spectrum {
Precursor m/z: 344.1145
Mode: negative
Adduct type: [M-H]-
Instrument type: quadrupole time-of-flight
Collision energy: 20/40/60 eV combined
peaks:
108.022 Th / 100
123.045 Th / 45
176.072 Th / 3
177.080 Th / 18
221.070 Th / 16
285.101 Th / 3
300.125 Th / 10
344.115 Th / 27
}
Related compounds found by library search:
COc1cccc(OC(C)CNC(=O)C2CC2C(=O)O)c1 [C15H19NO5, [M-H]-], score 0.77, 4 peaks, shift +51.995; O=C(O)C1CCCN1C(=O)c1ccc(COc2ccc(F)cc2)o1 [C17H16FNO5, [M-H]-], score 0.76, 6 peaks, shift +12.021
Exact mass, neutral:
345.1212
Top-ranked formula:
C18H19NO6
Peak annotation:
300.125 C17H18NO4-; 221.070 C11H11NO4-; 177.080 C10H11NO2-; 123.045 C7H7O2-; 108.022 C6H4O2-
So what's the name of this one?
1-{5-[(2-methoxyphenoxy)methyl]furan-2-carbonyl}pyrrolidine-2-carboxylic acid
Deduced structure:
C1CCC(C(=O)O)N1C(=O)c1ccc(COc2ccccc2OC)o1
